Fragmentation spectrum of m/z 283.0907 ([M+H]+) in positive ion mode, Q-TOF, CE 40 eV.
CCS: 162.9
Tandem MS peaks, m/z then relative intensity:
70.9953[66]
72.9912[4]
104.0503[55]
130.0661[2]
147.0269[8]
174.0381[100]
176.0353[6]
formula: C16H14N2OS
smiles: c1(OCc2csc(-c3ccccc3)n2)ccc(C)cn1
